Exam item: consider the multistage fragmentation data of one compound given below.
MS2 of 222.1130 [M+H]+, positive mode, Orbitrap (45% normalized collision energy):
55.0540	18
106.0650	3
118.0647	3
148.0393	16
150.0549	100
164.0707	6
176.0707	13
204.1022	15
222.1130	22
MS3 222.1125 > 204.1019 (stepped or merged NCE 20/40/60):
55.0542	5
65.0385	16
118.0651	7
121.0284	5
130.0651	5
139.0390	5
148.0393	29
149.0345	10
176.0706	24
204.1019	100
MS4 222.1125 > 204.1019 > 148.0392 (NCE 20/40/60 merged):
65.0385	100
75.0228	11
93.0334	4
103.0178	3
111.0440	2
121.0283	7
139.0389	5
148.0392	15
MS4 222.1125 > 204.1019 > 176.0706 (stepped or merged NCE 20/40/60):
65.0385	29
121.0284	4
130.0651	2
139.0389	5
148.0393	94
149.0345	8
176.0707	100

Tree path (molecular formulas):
C12H16NO3+ -(H2O)-> C12H14NO2+ -(C4H8)-> C8H6NO2+
C12H16NO3+ -(H2O)-> C12H14NO2+ -(C2H4)-> C10H10NO2+
Q: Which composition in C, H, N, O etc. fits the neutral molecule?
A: C12H15NO3
Q: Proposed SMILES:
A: O=C(O)c1ccc(N2CCC(O)CC2)cc1
Q: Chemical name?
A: 4-(4-hydroxypiperidin-1-yl)benzoic acid
